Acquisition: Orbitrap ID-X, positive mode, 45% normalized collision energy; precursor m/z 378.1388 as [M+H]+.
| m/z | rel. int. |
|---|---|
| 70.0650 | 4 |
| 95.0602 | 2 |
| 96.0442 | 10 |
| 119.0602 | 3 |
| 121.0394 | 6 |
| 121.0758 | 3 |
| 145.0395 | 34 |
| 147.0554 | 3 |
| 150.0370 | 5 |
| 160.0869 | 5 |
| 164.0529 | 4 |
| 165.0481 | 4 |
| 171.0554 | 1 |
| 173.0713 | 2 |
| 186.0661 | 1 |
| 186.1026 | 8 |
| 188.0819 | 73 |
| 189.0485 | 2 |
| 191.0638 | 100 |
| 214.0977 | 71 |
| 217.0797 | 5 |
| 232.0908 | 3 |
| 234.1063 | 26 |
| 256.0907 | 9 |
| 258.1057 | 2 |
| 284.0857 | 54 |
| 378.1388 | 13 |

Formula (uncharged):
C20H19N5OS
Annotated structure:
Cc1cccc2sc(N3CCN(c4cc(=O)n5ccccc5n4)CC3)nc12
Compound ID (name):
2-[4-(4-methyl-1,3-benzothiazol-2-yl)piperazin-1-yl]-4H-pyrido[1,2-a]pyrimidin-4-one
